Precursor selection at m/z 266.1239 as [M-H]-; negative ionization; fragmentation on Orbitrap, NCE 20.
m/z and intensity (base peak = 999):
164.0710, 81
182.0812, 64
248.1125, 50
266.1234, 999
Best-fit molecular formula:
C10H21NO7
Determine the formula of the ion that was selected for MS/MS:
C10H20NO7-
IHD?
1
Canonical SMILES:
OCC(CO)NC1CC(O)(CO)C(O)C(O)C1O
State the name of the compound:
voglibose
